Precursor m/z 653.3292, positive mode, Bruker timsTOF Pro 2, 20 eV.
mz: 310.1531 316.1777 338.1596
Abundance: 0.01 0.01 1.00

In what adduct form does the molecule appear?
[2M+Na]+
Exact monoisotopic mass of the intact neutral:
315.1695
Formula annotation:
C16H21N5O2
Label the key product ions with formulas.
338.1596 C16H21N5NaO2+
Structure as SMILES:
n1(CCOC)nnc(C2(NC(=O)c3ccccc3)CCCC2)n1
